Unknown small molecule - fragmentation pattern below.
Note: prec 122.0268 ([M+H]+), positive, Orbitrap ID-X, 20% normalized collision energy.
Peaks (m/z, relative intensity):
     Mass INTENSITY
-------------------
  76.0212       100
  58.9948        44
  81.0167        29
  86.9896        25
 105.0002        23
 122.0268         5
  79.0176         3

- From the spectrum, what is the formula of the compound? C3H7NO2S
- Which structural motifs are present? carboxylic acid, primary amine
- Molecular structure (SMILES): NC(CS)C(=O)O
- What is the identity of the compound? L-cysteine
- Taxa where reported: Homo sapiens, Escherichia coli and others
